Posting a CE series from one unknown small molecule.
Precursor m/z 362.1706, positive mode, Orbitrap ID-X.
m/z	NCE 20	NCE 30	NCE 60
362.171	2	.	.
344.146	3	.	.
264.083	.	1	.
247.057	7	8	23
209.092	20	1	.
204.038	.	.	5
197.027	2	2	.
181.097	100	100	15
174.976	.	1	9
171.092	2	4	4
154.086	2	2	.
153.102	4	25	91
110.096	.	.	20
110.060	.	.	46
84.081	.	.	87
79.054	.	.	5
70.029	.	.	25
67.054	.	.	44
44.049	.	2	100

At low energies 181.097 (C9H13N2O2+) dominates the spectrum; 44.049 (C2H6N+) does so at high energies.
ADDUCT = [M+H]+
FRAGMENTS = 209.092 C10H13N2O3+, 181.097 C9H13N2O2+, 153.102 C8H13N2O+, 110.096 C7H12N+, 110.060 C6H8NO+, 84.081 C5H10N+, 70.029 C3H4NO+, 67.054 C5H7+
FORMULA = C18H23N3O5
SMILES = COc1ccc(NC(=O)C(C)N2C(=O)NC3(CCCC3)C2=O)cc1OC
